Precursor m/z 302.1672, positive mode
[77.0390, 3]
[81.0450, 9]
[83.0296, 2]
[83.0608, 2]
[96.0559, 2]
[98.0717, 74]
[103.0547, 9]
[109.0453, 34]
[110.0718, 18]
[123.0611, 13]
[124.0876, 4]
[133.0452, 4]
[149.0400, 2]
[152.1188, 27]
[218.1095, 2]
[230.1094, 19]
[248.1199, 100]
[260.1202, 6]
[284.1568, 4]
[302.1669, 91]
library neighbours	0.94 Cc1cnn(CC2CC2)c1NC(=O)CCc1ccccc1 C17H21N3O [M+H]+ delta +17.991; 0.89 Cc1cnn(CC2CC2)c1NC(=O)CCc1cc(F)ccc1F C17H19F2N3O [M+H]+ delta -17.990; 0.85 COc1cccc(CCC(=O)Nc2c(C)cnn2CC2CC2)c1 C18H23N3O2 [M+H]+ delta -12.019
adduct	[M+H]+
formula	C17H20FN3O
precursor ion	C17H21FN3O+
fragments	248.1199 C13H15FN3O+; 230.1094 C13H13FN3+; 123.0611 C8H8F+; 110.0718 C5H8N3+; 109.0453 C7H6F+; 103.0547 C8H7+; 98.0717 C4H8N3+; 81.0450 C4H5N2+
smiles	Cc1cnn(CC2CC2)c1NC(=O)CCc1ccc(F)cc1
instrument	Bruker timsTOF Pro 2
collision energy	20/40/60 eV combined
ccs	169.6
